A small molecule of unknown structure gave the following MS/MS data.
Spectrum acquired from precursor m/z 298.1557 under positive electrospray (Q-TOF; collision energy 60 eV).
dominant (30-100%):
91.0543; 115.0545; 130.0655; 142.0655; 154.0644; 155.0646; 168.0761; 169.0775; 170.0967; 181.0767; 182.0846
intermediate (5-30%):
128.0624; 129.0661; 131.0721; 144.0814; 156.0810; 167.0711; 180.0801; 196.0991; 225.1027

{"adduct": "[M+H]+", "neutral_mass": "297.1477", "precursor_ion": "C17H20N3O2+", "fragments": "182.0846 C12H10N2+, 181.0767 C12H9N2+, 169.0775 C11H9N2+, 154.0644 C11H8N+, 91.0543 C7H7+", "formula": "C17H19N3O2", "smiles": "Cc1ccccc1-n1nc(C(=O)N2CCOC2)c2c1CCC2", "name": "3-[1-(2-methylphenyl)-1H,4H,5H,6H-cyclopenta[c]pyrazole-3-carbonyl]-1,3-oxazolidine"}
